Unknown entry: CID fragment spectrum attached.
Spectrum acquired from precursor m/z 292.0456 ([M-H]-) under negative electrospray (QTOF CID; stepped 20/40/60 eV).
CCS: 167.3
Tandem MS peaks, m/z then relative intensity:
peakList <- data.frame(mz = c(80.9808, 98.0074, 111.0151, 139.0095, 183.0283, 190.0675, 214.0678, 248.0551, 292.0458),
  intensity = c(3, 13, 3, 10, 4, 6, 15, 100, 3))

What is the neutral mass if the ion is [M-H]-? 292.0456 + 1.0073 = 293.0529 Da.
Formula: C14H12FNO3S, +2.3 ppm, RDBE 9 (one of 49 candidates at 10 ppm).
So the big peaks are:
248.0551 C13H11FNOS-, loss of carbon dioxide (CO2)
139.0095 C6H5NOS-, loss of C8H6FO2
98.0074 C4H4NS-, loss of C10H7FO3
Solution: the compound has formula C14H12FNO3S and SMILES O=C(CCc1ccc(F)cc1)Nc1cc(C(=O)O)cs1.
